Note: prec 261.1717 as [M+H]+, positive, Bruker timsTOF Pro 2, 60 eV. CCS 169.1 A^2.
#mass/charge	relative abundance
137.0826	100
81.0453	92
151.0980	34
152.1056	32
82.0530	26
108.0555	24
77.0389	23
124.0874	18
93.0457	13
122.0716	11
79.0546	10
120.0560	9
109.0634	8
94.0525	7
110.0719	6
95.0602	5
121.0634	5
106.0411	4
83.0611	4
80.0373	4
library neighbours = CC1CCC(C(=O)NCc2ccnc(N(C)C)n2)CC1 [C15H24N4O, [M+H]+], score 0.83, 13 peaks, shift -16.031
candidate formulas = C11H21FN4O2 (-1.7 ppm), C14H20N4O (+2.7 ppm), C13H24O5 (+7.9 ppm); 8 CHNOPSFCl formulas within 10 ppm
formula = C14H20N4O
fragments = 137.0826 C6H9N4+; 108.0555 C5H6N3+; 81.0453 C4H5N2+
smiles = c1(N(C)C)nccc(CNC(=O)C2CC2C2CC2)n1
